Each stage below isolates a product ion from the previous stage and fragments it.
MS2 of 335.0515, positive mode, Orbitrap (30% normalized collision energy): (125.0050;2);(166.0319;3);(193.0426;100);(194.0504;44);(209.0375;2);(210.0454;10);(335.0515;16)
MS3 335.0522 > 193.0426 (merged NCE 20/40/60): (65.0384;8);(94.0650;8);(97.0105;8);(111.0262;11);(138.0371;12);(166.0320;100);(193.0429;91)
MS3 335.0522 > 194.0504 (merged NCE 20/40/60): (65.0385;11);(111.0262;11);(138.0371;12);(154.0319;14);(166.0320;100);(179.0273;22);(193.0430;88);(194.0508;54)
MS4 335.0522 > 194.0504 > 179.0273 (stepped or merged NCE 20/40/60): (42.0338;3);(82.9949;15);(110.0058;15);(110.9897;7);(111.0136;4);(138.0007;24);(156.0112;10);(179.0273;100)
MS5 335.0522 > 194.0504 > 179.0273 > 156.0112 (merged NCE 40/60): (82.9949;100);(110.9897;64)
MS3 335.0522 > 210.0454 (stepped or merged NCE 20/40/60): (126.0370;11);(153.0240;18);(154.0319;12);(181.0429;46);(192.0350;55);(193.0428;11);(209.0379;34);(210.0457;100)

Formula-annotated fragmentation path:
C15H15N2O3S2+ -(C6H6O2S)-> C9H9N2OS+
C15H15N2O3S2+ -(C6H5O2S)-> C9H10N2OS+ -(CH3)-> C8H7N2OS+
{"adduct": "[M+H]+", "formula": "C15H14N2O3S2", "smiles": "Cc1sc2nc(CS(=O)(=O)c3ccccc3)[nH]c(=O)c2c1C"}
